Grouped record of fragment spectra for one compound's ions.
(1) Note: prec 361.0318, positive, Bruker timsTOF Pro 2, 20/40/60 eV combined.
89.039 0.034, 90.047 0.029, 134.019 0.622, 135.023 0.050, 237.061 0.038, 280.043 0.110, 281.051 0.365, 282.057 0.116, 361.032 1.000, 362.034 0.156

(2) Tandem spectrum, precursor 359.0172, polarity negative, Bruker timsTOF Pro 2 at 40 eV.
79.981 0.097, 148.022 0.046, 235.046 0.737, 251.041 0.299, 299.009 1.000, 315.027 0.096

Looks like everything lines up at 360.0245 from 361.0318 as [M+H]+, 360.0245 from 359.0172 as [M-H]- neutral.
What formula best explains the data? C16H12N2O4S2
Fragmentation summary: from the [M-H]- precursor, 315.027 C15H11N2O2S2-; 299.009 C15H9NO2S2-; 79.981 H2NO2S-
What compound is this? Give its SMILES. c1cc(S(N)(=O)=O)ccc1-c1csc(-c2cccc(C(=O)O)c2)n1
